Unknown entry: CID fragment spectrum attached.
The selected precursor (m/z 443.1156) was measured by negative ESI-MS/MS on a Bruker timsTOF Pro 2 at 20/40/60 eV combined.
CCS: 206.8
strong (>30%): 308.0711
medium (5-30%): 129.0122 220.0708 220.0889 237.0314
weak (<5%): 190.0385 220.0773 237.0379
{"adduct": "[M+Cl]-", "formula": "C18H24N4O5S", "smiles": "COc1cc(OC)cc(-c2nnc(SC(C)C(=O)NC(=O)NC(C)(C)C)o2)c1"}
